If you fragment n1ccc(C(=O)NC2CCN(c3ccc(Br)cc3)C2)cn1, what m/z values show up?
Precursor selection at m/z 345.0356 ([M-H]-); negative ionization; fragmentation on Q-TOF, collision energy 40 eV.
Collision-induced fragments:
# m/e	intensity	Annotation
78.919	11	Br-
79.031	100	C4H3N2-
169.961	7	C6H5BrN-
183.975	4	C7H7BrN-
345.036	4	C15H14BrN4O-
CCS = 177.3
